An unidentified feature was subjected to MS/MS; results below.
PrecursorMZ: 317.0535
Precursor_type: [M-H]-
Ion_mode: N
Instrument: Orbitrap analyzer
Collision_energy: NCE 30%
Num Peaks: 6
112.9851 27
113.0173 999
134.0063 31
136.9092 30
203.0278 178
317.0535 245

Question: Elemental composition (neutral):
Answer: C14H14N4OS2
Question: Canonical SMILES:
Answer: c12ccccc1sc(N(C)CC(=O)Nc1nc(C)cs1)n2
